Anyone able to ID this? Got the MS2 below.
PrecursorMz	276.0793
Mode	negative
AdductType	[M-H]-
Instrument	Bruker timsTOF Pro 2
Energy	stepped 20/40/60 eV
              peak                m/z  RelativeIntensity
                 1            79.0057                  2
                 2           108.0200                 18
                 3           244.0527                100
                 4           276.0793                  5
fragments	244.0527 C12H7FN3O2-, 108.0200 C4H2N3O-
neutral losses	CH4O (methanol) to 244.0527
formula	C13H12FN3O3
smiles	O=C(Cc1cccc(F)c1)Nc1c[nH]nc1C(=O)OC
